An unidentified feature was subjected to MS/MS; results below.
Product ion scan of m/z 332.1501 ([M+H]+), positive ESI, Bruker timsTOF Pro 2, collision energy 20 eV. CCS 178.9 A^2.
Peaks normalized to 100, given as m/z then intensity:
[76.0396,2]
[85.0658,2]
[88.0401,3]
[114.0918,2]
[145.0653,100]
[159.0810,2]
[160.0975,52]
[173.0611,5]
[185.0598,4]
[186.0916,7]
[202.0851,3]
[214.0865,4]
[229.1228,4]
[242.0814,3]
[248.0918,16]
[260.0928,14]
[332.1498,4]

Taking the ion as [M+H]+, the neutral mass is 332.1501 - 1.0073 = 331.1428 Da.
Candidate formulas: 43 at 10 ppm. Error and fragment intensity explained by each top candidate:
C11H21N7O3S +0.5 ppm, 96%
C18H21NO5 +2.6 ppm, 99%
C11H18FN7O4 +7.2 ppm, 99%
Fragment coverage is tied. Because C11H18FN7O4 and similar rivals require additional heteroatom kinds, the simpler C18H21NO5 is chosen (+2.6 ppm; RDBE 9).
Candidate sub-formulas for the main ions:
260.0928 C14H14NO4+, loss of C4H8O
248.0918 C13H14NO4+, loss of C5H8O
214.0865 C13H12NO2+, loss of C5H10O3
186.0916 C12H12NO+, loss of C6H10O4
173.0611 C11H9O2+, loss of C7H13NO3
160.0975 C7H14NO3+, loss of C11H8O2
145.0653 C10H9O+, loss of C8H13NO4
Product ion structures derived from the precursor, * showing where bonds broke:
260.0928 *C(*)N(CC(=O)O)C(=O)C(C)c1cc2ccccc2o1
248.0918 *N(CC(=O)O)C(=O)C(C)c1cc2ccccc2o1
173.0611 *C(=O)C(C)c1cc2ccccc2o1
160.0975 *N(CC(=O)O)C1CCOCC1
It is 2-[2-(1-benzofuran-2-yl)-N-(oxan-4-yl)propanamido]acetic acid, C18H21NO5; SMILES string c12ccccc1cc(C(C)C(=O)N(CC(=O)O)C1CCOCC1)o2.
